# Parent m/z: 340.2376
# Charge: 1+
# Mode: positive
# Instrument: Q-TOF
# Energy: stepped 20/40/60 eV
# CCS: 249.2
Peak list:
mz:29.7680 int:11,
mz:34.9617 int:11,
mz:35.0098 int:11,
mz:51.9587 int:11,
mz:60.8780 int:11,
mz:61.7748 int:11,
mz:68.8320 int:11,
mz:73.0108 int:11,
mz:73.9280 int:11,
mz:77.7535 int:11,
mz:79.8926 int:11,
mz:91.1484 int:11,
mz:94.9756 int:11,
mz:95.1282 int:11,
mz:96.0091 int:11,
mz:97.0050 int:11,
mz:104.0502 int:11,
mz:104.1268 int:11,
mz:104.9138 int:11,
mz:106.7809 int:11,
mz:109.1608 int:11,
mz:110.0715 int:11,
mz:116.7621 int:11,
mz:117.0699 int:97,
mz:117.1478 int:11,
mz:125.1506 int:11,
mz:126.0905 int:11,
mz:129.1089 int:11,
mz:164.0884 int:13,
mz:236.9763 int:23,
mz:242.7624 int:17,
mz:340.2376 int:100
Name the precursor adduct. [M+H]+
The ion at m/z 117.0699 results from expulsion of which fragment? C12H21N3O
From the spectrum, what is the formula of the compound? C21H29N3O
Assigned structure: CN(C)C(=O)c1ccc(CNC2CC(C)(C)CCc3ccccc32)[nH]1
